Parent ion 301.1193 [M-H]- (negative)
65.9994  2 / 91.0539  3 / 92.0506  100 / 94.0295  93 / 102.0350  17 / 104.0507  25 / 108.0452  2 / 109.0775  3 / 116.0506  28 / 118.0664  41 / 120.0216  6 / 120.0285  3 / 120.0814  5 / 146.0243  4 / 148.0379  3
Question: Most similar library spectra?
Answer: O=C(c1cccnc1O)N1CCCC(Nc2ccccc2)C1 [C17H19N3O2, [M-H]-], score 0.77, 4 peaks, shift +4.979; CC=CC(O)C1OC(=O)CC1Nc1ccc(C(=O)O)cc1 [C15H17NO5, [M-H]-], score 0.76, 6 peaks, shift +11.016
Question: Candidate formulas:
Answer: C16H18N2O4 (-0.3 ppm), C17H19FN2S (+4.2 ppm), C15H23ClO4 (-6.3 ppm); 40 CHNOPSFCl formulas within 10 ppm
Question: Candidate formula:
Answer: C16H18N2O4
Question: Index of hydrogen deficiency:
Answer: 9
Question: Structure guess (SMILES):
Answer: CCN(Cc1noc2c1COCC2)c1cccc(C(=O)O)c1
Question: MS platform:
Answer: Bruker timsTOF Pro 2
Question: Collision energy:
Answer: 60 eV
Question: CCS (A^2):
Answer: 170.4
